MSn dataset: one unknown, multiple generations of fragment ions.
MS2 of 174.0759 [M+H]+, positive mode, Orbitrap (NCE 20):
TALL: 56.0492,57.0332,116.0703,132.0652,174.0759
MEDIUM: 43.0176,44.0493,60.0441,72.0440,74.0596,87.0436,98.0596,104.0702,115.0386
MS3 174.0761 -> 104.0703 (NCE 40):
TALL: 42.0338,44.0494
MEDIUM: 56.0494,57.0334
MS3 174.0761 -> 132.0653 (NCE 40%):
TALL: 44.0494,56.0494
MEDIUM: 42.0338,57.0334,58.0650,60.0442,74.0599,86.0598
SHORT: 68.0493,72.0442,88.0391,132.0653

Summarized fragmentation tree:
C7H12NO4+ -(C3H2O2)-> C4H10NO2+
C7H12NO4+ -(C2H2O)-> C5H10NO3+
formula	C7H11NO4
smiles	O(CC(=O)O)C1CN(C(C)=O)C1
